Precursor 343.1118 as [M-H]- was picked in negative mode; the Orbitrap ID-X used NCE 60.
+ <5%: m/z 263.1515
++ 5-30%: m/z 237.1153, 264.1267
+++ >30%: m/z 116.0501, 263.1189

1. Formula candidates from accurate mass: C18H20N2O3S (-1.1 ppm), C13H21ClN6OS (+1.4 ppm), C11H20N8OS2 (-3.1 ppm), C10H19ClF6N4 (-3.4 ppm), C18H23ClF2S (+4.0 ppm); 39 CHNOPSFCl formulas within 5 ppm
2. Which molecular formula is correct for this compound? C18H20N2O3S
3. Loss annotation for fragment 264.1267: CH3O2S
4. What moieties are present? amide, aniline nitrogen, sulfonamide, benzene ring
5. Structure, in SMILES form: CCc1ccc(NC(=O)c2ccc3c(c2)CCN3S(C)(=O)=O)cc1
6. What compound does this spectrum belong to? N-(4-ethylphenyl)-1-(methylsulfonyl)-5-indolinecarboxamide
